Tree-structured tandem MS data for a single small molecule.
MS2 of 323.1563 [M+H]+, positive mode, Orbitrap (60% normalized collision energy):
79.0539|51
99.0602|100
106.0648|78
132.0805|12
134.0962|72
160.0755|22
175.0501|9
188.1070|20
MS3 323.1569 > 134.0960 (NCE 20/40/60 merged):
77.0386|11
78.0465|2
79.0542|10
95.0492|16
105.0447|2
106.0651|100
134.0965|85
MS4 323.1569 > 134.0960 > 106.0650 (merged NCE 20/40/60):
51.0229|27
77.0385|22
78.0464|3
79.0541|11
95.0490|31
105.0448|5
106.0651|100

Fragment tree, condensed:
C17H21F2N2O2+ -(C8H9F2NO2)-> C9H12N+ -(C2H4)-> C7H8N+
Formula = C17H20F2N2O2
Smiles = NC(=O)c1cccc2c1CCCN2C(=O)C1CCC(F)(F)CC1
